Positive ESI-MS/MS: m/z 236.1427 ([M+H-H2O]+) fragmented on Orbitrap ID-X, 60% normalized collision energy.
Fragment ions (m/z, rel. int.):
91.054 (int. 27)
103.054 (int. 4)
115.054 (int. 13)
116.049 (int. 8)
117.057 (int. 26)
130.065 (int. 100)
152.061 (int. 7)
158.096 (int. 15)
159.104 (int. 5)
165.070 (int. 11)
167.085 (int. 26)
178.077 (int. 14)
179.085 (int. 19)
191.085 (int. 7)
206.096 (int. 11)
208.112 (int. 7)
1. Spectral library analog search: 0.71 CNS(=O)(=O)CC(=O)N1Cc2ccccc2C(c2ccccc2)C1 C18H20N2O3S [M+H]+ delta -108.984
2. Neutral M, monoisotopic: 253.1467
3. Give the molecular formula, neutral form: C17H19NO
4. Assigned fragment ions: 179.085 C14H11+; 167.085 C13H11+; 130.065 C9H8N+; 117.057 C8H7N+; 91.054 C7H7+
5. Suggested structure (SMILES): OC(c1ccccc1)(c1ccccc1)C1CCCN1
